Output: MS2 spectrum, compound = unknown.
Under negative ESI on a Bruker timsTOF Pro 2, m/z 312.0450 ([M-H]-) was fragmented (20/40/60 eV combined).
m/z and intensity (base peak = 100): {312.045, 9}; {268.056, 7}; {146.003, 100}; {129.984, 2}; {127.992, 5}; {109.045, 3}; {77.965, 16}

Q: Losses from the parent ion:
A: CO2 (carbon dioxide) to 268.056
Q: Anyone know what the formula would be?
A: C12H12FN3O4S
Q: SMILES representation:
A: O=C(O)c1cn[nH]c1S(=O)(=O)NCCc1ccccc1F
